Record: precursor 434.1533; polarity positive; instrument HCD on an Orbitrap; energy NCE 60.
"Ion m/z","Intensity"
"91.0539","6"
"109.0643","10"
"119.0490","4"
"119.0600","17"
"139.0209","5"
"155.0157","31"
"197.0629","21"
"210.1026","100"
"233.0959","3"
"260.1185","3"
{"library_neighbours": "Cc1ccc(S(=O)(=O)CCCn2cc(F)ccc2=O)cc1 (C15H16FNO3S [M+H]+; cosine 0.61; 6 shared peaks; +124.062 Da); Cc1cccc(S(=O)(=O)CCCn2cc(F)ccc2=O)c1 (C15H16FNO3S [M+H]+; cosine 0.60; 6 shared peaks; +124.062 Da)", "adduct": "[M+H]+", "candidate_formulas": "C24H23N3O3S (0.0 ppm), C19H24ClN7OS (+2.0 ppm), C13H25F6N3O4S (-2.2 ppm), C21H21F6NO2 (-3.8 ppm); 98 CHNOPSFCl formulas within 5 ppm", "formula": "C24H23N3O3S", "smiles": "Cc1ccc(S(=O)(=O)CCCC(=O)Nc2ccccc2-c2nc3ccccc3[nH]2)cc1"}
